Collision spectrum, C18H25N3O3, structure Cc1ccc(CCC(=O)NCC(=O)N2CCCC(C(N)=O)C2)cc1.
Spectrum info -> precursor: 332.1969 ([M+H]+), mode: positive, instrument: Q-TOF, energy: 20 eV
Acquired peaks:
intense [30-100%] | 129.103 [C6H13N2O+]
moderate [5-30%] | 186.124 [C8H16N3O2+] / 112.076 [C6H10NO+] / 204.102 [C12H14NO2+]
faint [0-5%] | 147.081 [C10H11O+] / 332.196 [C18H26N3O3+]
